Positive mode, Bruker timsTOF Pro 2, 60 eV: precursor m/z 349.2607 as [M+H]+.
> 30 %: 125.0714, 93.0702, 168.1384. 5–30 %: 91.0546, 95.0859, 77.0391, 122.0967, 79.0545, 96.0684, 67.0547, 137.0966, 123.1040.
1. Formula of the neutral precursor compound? C19H32N4O2
2. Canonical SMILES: CN1CCOC(CNC2CCCC23CCOCC3)C1c1ccnn1C
